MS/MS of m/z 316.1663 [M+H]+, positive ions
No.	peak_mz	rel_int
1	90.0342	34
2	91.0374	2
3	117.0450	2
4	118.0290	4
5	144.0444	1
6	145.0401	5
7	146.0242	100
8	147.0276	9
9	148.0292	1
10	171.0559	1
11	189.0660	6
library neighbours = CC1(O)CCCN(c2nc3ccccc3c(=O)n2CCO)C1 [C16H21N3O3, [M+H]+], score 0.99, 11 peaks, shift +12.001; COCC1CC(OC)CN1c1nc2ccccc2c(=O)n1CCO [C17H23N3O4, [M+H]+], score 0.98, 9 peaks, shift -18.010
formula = C17H21N3O3
fragments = 189.0660 C10H9N2O2+, 145.0401 C8H5N2O+
name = 3-(2-hydroxyethyl)-2-{5-oxa-8-azaspiro[2.6]nonan-8-yl}-3,4-dihydroquinazolin-4-one
smiles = O=c1c2ccccc2nc(N2CCOCC3(CC3)C2)n1CCO
instrument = Bruker timsTOF Pro 2
collision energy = 60 eV
ccs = 172.5
